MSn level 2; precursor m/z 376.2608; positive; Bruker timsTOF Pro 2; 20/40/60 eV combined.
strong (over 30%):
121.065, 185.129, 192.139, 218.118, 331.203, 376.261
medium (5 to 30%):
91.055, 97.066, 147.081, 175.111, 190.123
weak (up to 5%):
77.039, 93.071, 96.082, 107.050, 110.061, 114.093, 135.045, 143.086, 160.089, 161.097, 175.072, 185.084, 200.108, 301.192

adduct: [M+H]+
candidate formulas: C21H33N3O3 (+3.5 ppm), C16H34ClN7O (+5.8 ppm), C18H35ClFN5 (-7.9 ppm), C13H32F3N7O2 (-9.2 ppm); 20 CHNOPSFCl formulas within 10 ppm
formula: C21H33N3O3
fragments: 331.203 C19H27N2O3+; 218.118 C13H16NO2+; 192.139 C12H18NO+; 185.129 C9H17N2O2+; 175.111 C12H15O+; 121.065 C8H9O+; 97.066 C6H9O+; 91.055 C7H7+
groups: methoxy, tertiary amine, urea, benzene ring, pyrrolidine
smiles: COc1ccccc1CC1CCCN1C(=O)NCC1(N(C)C)CCOCC1
